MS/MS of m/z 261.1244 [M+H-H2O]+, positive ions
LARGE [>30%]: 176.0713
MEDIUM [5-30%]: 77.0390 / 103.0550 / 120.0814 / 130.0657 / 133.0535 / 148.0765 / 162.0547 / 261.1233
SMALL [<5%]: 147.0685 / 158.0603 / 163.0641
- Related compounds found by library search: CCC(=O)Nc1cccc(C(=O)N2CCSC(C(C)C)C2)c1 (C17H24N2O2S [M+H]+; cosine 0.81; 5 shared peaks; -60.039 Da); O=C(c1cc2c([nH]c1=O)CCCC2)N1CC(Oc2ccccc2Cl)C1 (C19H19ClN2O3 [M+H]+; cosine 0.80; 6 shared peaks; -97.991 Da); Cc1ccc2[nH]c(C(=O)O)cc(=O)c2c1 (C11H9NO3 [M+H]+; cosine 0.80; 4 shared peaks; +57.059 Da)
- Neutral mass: 278.1267
- State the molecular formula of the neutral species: C14H18N2O4
- Calculated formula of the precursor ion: C14H17N2O3+
- Identify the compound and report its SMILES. O=C(CN(Cc1cc(=O)c(O)co1)C1CC1)NC1CC1
- Instrument: Bruker timsTOF Pro 2
- CE: 20/40/60 eV combined
- CCS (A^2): 160.6
